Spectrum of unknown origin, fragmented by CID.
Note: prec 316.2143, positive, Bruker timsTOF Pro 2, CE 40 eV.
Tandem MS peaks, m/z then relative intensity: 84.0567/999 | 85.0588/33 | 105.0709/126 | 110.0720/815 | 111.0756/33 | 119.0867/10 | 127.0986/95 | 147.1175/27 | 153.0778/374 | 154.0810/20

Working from [M+H]+: M = 316.2143 - 1.0073 = 315.2070 Da.
Mass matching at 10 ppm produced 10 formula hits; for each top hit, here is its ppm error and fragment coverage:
C14H26FN5O2 -0.1 ppm, 97%
C15H30N3O2P -1.7 ppm, 97%
C17H25N5O +3.5 ppm, 97%
C14H29N5OS -7.2 ppm, 97%
Rather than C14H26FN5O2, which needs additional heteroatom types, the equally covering C17H25N5O is selected (+3.5 ppm, RDBE 8).
Product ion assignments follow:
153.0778 C6H9N4O+, loss of C11H17N
127.0986 C5H11N4+, loss of C12H15NO
110.0720 C5H8N3+, loss of C12H18N2O
84.0567 C3H6N3+, loss of C14H20N2O
Observed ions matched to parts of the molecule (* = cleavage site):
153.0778 *C(=O)NC(C)c1nncn1C
127.0986 *NC(C)c1nncn1C
110.0720 *C(C)c1nncn1C
84.0567 *c1nncn1C
The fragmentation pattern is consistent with Cc1cccc(C(C)(C)CNC(=O)NC(C)c2nncn2C)c1, formula C17H25N5O.
